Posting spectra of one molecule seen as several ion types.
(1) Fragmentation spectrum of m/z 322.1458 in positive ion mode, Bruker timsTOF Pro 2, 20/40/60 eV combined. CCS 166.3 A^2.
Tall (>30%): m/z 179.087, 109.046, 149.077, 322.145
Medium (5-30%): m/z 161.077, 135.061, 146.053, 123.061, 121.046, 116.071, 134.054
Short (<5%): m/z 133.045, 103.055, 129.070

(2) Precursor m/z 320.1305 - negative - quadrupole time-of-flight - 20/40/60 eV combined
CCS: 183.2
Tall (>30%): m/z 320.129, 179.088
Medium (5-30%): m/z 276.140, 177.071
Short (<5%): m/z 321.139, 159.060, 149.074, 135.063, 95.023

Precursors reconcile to 321.1385 from 322.1458 as [M+H]+; 321.1378 from 320.1305 as [M-H]-.
What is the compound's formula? C17H20FNO4. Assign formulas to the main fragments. from the [M+H]+ precursor, 179.087 C11H12FO+; 161.077 C11H10F+; 149.077 C10H10F+; 135.061 C9H8F+; 109.046 C7H6F+. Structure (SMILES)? O=C(O)C1CCN(C(=O)C2(c3cccc(F)c3)CCOCC2)C1.
